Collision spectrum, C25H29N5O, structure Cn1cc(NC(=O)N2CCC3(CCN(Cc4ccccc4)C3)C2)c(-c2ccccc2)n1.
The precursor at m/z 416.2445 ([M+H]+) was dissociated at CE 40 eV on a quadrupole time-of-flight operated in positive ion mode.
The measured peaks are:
91.054	999	C7H7+
94.065	29	C6H8N+
96.081	42	C6H10N+
98.096	55	C6H12N+
108.081	25	C7H10N+
110.097	85	C7H12N+
125.107	27	C7H13N2+
127.124	85	C7H15N2+
153.103	110	C8H13N2O+
173.095	24
182.072	25	C11H8N3+
188.144	25	C13H18N+
199.074	45	C11H9N3O+
200.083	350	C11H10N3O+
212.083	46	C12H10N3O+
217.171	135	C14H21N2+
243.150	412	C15H19N2O+
247.124	72
290.130	377	C18H16N3O+
416.245	50	C25H30N5O+
CCS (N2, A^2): 198.3
